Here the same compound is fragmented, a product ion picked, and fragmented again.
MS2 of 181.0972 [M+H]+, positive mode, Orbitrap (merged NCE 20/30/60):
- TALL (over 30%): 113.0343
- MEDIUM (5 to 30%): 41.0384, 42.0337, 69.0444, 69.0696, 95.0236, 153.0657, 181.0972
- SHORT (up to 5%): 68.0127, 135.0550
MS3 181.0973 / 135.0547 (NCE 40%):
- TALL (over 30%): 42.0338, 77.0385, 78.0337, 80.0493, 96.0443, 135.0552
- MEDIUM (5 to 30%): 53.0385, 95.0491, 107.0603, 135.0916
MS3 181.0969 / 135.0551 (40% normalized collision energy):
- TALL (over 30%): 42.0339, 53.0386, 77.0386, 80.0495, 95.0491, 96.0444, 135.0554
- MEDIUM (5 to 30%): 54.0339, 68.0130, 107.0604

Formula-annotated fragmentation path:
C9H13N2O2+, minus C2H6O gives C7H7N2O+
C9H13N2O2+, minus C2H6O gives C7H7N2O+
Question: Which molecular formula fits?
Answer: C9H12N2O2
Question: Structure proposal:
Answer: O=C(O)c1cnn(C2CCCC2)c1
